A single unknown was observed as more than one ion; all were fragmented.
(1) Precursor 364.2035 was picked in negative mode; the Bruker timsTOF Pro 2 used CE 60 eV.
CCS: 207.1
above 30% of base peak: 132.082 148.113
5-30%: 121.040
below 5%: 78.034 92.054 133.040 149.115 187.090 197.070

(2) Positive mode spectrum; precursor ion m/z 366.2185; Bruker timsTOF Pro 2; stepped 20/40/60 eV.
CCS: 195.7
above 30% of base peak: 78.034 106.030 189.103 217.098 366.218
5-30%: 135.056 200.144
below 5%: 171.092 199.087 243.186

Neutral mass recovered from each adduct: 365.2108 from 364.2035 as [M-H]-, 365.2112 from 366.2185 as [M+H]+.
{"formula": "C22H27N3O2", "fragments": "from the [M-H]- precursor, 148.113 C10H14N-, 132.082 C9H10N-, 121.040 C6H5N2O-", "smiles": "CC(C)(C)c1ccc(NC(=O)C2CCN(C(=O)c3ccccn3)CC2)cc1"}
